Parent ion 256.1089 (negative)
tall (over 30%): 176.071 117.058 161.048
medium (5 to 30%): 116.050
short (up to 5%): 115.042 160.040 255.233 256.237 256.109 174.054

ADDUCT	[M-H]-
NEUTRAL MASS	257.1164
FORMULA	C14H15N3O2
SMILES	O(C)C(=O)c1ccc2c(c1)CCN2Cc1cc[nH]n1
INSTRUMENT	Bruker timsTOF Pro 2
COLLISION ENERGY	20/40/60 eV combined
CCS	165.7
